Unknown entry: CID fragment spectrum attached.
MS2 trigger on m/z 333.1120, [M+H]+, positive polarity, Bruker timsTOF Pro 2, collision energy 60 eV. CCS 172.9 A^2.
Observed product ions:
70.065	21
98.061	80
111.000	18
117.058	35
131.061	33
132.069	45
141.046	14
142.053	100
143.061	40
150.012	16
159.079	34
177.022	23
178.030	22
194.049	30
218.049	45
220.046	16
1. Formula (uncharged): C16H17ClN4O2
2. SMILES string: O=C(CC1CCCC(=O)N1)Nc1ccn(-c2ccccc2Cl)n1
